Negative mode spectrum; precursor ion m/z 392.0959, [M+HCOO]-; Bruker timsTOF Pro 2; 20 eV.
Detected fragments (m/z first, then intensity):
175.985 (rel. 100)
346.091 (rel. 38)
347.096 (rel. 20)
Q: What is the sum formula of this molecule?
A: C13H21N3O4S2
Q: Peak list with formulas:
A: 347.096 C13H21N3O4S2-; 346.091 C13H20N3O4S2-; 175.985 C5H6NO2S2-
Q: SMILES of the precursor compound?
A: CNS(=O)(=O)c1csc(C(=O)NC2CCN(CCOC)C2)c1
